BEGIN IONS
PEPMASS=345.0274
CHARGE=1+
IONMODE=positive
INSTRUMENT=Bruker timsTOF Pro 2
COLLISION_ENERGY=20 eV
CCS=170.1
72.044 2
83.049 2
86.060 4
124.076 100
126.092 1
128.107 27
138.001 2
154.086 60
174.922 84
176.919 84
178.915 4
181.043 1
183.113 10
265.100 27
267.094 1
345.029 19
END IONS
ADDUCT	[M+H]+
FORMULA	C13H17BrN2O2S
SMILES	O=C(NCc1ccc(Br)s1)N1CCOCC1C1CC1
